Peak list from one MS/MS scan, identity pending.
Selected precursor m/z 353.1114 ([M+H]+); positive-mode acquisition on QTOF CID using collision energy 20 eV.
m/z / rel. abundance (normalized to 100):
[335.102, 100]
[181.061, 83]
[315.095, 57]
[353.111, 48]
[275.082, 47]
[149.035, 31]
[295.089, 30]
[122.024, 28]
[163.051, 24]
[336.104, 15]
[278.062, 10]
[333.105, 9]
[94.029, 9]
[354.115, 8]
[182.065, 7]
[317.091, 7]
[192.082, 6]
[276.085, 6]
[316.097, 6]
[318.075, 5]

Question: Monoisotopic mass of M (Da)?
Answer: 352.1035
Question: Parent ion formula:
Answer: C17H16F3N2O3+
Question: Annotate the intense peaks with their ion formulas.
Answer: 335.102 C17H14F3N2O2+; 333.105 C17H15F2N2O3+; 318.075 C17H11F3NO2+; 317.091 C17H12F3N2O+; 192.082 C11H11FNO+; 181.061 C8H9N2O3+; 163.051 C8H7N2O2+; 122.024 C6H4NO2+
Question: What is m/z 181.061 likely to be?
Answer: C8H9N2O3+
Question: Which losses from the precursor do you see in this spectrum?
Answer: H2O (water) to 335.102, FH (hydrogen fluoride) to 333.105, H4O2 (two waters) to 317.091
Question: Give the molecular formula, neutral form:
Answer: C17H15F3N2O3
Question: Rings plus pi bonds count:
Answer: 10
Question: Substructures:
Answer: amide, alcohol, benzene ring, pyridine, pyrrolidine, trifluoromethyl
Question: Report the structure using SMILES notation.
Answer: O=C(c1cccc(=O)[nH]1)N1CC(O)CC1c1ccccc1C(F)(F)F
